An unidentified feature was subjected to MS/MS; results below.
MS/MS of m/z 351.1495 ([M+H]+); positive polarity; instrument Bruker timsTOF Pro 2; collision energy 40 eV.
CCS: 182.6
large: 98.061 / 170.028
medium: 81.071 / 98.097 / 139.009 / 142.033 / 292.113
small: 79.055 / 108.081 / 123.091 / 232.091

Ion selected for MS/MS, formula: C16H23N4O3S+
Can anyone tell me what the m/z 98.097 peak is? C6H12N+
Determine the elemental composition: C16H22N4O3S
Q: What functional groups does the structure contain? amide; methoxy; thiazole
Structure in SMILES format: COCc1nc(C)c(-c2nc(C3(NC(C)=O)CCCCC3)no2)s1
What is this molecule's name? N-(1-{5-[2-(methoxymethyl)-4-methyl-1,3-thiazol-5-yl]-1,2,4-oxadiazol-3-yl}cyclohexyl)acetamide
